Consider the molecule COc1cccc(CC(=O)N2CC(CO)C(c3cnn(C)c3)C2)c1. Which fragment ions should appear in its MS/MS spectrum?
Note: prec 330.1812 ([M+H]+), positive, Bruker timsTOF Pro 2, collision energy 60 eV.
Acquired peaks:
153.103 90
135.092 85
133.076 41
132.069 61
121.066 999
106.065 37
106.042 73
95.061 201
94.066 80
93.058 40
91.055 506
83.061 118
78.047 97
77.039 168
